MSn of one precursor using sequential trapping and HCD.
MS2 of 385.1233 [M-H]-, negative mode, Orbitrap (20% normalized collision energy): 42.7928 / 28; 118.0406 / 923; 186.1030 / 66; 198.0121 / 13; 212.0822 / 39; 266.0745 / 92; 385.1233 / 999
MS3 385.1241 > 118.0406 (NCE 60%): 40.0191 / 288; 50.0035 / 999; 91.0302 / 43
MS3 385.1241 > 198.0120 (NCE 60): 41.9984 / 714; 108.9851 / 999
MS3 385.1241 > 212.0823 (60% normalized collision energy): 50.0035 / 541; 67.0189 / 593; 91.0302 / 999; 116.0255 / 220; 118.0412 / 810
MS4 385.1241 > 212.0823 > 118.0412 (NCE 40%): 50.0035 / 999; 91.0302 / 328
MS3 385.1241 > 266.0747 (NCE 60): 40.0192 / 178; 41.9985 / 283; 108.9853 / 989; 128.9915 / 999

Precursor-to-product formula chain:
C20H19ClFN4O- -(C14H15ClFNO)-> C6H4N3-
C20H19ClFN4O- -(C8H9ClFN)-> C12H10N3O- -(C6H6O)-> C6H4N3-
formula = C20H20ClFN4O
smiles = CC(NC(=O)C1CCN(c2ccc(C#N)cn2)CC1)c1ccc(Cl)c(F)c1
